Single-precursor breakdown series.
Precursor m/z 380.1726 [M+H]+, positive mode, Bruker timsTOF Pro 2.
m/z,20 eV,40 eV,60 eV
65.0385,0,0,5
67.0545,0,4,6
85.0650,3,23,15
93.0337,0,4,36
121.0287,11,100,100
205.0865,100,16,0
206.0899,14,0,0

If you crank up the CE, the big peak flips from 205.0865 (C12H13O3+) to 121.0287 (C7H5O2+).
{"formula": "C20H21N5O3", "smiles": "Cc1ccc(-n2nccc2NC(=O)c2ccc(OCC3CCCO3)cc2)nn1"}
